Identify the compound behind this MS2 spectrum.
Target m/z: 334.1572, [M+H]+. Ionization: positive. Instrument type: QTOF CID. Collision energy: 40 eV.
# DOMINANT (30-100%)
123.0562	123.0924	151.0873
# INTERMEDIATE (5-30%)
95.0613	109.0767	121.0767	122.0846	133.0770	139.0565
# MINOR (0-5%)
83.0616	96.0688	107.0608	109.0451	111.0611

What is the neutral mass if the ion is [M+H]+? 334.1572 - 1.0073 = 333.1499 Da.
Accurate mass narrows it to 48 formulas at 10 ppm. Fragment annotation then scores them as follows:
C14H21F2N3O4 -0.3 ppm, 100%
C17H20FN3O3 +3.2 ppm, 100%
C12H18F3N7O -7.7 ppm, 100%
NOTE: C17H20FN3O3 and C14H21F2N3O4 tie on coverage -> reporting C17H20FN3O3 (+3.2 ppm, RDBE 9)
Proposed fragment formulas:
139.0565 C8H8FO+, loss of C9H13N3O2
96.0688 C5H8N2+, loss of C12H13FNO3
Assign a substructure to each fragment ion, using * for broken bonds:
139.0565 *COc1cc(C)ccc1F
Record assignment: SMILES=Cc1ccc(F)c(OCC(=O)NC2(c3nc(C)c[nH]3)CCOC2)c1; formula=C17H20FN3O3
